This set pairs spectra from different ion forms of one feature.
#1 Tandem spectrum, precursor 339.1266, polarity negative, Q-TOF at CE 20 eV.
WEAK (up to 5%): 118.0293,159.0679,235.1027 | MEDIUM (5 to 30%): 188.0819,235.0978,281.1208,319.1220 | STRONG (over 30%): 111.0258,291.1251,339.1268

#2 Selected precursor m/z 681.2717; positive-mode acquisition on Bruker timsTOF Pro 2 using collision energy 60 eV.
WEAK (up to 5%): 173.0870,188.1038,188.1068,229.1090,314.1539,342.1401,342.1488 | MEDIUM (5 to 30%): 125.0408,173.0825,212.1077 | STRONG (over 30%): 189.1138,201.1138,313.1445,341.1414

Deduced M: 340.1339 from 339.1266 as [M-H]-, 340.1322 from 681.2717 as [2M+H]+.
Q: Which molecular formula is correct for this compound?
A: C18H17FN4O2
Q: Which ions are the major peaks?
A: from the [2M+H]+ precursor, 201.1138 C11H13N4+; 189.1138 C10H13N4+; 173.0825 C9H9N4+
Q: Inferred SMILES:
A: c1(NC(=O)COc2ccccc2F)ccccc1-c1nncn1CC
